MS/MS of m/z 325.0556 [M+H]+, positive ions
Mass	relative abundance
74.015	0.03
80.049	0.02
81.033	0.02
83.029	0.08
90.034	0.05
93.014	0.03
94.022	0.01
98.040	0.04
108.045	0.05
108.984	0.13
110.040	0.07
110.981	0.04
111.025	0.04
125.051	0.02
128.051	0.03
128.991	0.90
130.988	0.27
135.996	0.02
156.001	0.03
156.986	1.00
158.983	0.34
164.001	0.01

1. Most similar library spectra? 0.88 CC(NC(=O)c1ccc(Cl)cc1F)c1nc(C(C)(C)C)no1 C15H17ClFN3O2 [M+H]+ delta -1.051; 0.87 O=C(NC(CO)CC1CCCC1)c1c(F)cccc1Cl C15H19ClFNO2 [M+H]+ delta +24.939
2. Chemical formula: C15H11ClF2N2O2
3. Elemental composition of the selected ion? C15H12ClF2N2O2+
4. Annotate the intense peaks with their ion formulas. 156.986 C7H3ClFO+; 156.001 C7H4ClFN+; 128.991 C6H3ClF+; 110.040 C6H5FN+; 108.984 C6H2Cl+; 90.034 C6H4N+; 74.015 C6H2+
5. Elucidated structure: CC(=O)Nc1cc(NC(=O)c2cc(Cl)ccc2F)ccc1F
6. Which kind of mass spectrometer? Bruker timsTOF Pro 2
7. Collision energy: 60 eV
8. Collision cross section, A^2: 170.8
